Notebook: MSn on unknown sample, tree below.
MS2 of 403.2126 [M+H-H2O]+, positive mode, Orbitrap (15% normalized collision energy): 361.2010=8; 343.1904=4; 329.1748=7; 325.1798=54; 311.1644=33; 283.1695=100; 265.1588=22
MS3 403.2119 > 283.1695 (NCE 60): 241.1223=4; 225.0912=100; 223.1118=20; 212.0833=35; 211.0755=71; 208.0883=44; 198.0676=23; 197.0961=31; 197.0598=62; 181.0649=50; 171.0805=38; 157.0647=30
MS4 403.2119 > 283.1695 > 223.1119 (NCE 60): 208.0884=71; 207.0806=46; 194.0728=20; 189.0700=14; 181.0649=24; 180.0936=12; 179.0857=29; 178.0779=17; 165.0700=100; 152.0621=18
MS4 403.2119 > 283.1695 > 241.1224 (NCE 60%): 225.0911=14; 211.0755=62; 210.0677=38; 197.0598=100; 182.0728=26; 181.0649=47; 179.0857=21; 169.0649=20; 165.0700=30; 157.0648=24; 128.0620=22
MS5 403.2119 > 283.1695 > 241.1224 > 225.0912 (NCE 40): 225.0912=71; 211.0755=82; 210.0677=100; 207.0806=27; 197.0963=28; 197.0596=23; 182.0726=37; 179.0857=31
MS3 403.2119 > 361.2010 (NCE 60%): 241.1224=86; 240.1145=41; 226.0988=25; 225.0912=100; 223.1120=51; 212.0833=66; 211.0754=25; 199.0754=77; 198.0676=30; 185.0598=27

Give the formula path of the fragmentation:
C23H31O6+ -(C4H8O4)-> C19H23O2+ -(C3H8O)-> C16H15O+
C23H31O6+ -(C4H8O4)-> C19H23O2+ -(C3H6)-> C16H17O2+ -(CH4)-> C15H13O2+
C23H31O6+ -(C2H2O)-> C21H29O5+
formula: C23H32O7
class: Diterpenoids
smiles: COC(=O)C1(C)CCC(O)C2(C)c3cc(O)c(C(C)C)cc3C(O)C(OC(C)=O)C12
